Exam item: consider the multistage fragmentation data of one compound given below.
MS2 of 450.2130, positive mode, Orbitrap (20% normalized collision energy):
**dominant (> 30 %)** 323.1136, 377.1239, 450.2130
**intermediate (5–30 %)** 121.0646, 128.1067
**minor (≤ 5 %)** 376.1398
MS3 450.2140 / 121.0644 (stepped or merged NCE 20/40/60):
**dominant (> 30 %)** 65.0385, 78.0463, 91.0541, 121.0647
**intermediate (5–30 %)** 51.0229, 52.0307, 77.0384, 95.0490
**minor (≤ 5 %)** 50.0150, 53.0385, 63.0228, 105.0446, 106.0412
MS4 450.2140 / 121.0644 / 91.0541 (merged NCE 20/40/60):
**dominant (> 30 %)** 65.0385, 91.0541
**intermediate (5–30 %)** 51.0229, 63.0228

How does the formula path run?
C24H28N5O4+, minus C16H19N5O3 gives C8H9O+, minus CH2O gives C7H7+
Anyone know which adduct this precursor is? [M+H]+
Which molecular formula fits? C24H27N5O4
Translate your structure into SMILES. CCC(C)NC(=O)CCn1c(=O)c2ccccc2n2c(=O)n(Cc3cccc(OC)c3)nc12
